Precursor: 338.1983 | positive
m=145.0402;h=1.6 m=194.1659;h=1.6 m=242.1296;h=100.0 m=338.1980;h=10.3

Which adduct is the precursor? [M+H]+. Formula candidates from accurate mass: C11H25ClFN9 (+1.4 ppm), C19H23N5O (+2.3 ppm), C17H28N3O2P (-2.6 ppm), C17H33Cl2NO (-8.6 ppm), C12H28N5O4P (+9.3 ppm); 22 CHNOPSFCl formulas within 10 ppm. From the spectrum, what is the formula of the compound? C19H23N5O. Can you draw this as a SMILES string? C1CCC(Cn2nc(C)cc2C)N(C(=O)c2ccc3[nH]cnc3c2)C1. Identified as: 5-{2-[(3,5-dimethyl-1H-pyrazol-1-yl)methyl]piperidine-1-carbonyl}-1H-1,3-benzodiazole. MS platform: Bruker timsTOF Pro 2. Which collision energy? 20 eV. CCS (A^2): 185.2.
